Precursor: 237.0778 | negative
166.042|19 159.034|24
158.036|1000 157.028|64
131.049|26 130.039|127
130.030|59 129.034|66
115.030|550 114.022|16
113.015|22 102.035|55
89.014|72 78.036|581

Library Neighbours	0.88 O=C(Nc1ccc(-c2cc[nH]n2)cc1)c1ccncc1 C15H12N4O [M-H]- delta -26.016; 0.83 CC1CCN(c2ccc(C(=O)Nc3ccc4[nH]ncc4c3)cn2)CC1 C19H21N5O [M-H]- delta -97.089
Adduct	[M-H]-
Formula	C13H10N4O
Fragments	158.036 C8H4N3O-, 115.030 C7H3N2-, 102.035 C7H4N-, 78.036 C5H4N-
Smiles	O=C(Nc1ccc2cn[nH]c2c1)c1cccnc1
Instrument	Bruker timsTOF Pro 2
Collision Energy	60 eV
Ccs	152.9
